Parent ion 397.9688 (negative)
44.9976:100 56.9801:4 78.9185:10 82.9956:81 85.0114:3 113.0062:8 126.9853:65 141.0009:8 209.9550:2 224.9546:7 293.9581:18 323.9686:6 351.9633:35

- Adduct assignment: [M+HCOO]-
- Identify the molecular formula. C14H12BrNO3S
- Diagnostic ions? 78.9185 = bromide
- What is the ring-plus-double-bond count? 9
- Enter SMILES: O=C(COC(=O)c1ccsc1)NCc1ccc(Br)cc1
- MS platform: Orbitrap ID-X, MSn scans merged into one pseudo-MS2
- Which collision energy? stepped or merged NCE 15/20/40/60
